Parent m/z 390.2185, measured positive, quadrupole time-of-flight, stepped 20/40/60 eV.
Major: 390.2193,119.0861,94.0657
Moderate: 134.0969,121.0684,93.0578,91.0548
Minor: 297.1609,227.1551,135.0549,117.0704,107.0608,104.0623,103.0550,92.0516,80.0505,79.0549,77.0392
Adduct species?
[M+H]+
Molecular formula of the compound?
C24H27N3O2
Annotate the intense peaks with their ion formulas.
134.0969 C9H12N+, 119.0861 C9H11+, 94.0657 C6H8N+
Q: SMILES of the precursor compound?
CCc1ccc(CN(Cc2cccnc2)C(=O)NCc2cccc(OC)c2)cc1
